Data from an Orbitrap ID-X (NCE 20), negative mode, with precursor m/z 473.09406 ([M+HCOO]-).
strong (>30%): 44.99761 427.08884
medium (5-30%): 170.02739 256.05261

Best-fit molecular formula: C22H21ClN2O3S. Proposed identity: N-(2-chlorobenzyl)-4-{[(methylsulfonyl)anilino]methyl}benzamide. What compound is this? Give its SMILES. CS(=O)(=O)N(Cc1ccc(C(=O)NCc2ccccc2Cl)cc1)c1ccccc1.
